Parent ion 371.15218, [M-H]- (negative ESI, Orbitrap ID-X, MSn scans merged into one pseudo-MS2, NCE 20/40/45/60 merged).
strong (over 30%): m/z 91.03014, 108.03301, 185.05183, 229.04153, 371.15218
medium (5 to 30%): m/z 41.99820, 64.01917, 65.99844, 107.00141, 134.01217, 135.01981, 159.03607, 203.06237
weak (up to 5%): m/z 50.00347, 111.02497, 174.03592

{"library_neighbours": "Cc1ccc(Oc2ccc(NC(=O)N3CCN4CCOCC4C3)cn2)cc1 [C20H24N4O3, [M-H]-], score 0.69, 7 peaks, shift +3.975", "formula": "C19H21FN4O3", "precursor_ion": "C19H20FN4O3-", "fragments": "229.04153 C12H6FN2O2-; 108.03301 C5H4N2O-; 91.03014 C5H3N2-", "groups": "tertiary amine; urea; benzene ring; pyridine; piperazine; morpholine; aryl fluoride", "smiles": "C(=O)(Nc1ccc(Oc2ccc(F)cc2)nc1)N1CCN2CCOCC2C1", "name": "N-[6-(4-fluorophenoxy)pyridin-3-yl]-octahydropyrazino[2,1-c][1,4]oxazine-8-carboxamide"}
